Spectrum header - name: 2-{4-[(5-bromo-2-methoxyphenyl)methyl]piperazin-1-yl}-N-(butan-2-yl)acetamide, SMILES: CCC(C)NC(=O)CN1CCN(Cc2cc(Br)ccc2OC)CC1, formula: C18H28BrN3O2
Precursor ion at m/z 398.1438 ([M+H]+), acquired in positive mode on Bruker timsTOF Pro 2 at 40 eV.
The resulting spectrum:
strong (>30%): 198.976 [C8H8BrO+]
medium (5-30%): 92.062 [C7H8+] 97.077 [C5H9N2+] 120.057 [C6H6N3+] 168.965 [C7H6Br+] 170.981 [C7H8Br+] 297.061 [C13H18BrN2O+]
weak (<5%): 90.047 [C7H6+] 91.054 [C7H7+] 98.084 [C5H10N2+] 99.091 [C5H11N2+] 198.163 [C10H20N3O+]
CCS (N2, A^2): 187.3
